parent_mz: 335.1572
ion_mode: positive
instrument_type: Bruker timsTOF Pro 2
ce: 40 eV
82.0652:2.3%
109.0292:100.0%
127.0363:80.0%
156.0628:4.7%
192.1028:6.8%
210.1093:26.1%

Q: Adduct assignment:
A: [M+H]+
Q: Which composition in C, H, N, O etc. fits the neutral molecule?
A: C18H20F2N2O2
Q: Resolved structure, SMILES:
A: Cc1occc1C(=O)NC1CCN(Cc2cccc(F)c2F)CC1
